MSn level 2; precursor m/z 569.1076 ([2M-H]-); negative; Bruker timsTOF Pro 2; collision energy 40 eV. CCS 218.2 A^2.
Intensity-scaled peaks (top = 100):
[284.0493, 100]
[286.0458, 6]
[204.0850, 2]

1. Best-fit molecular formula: C13H13ClFNO3
2. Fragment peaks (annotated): 284.0493 C13H12ClFNO3-
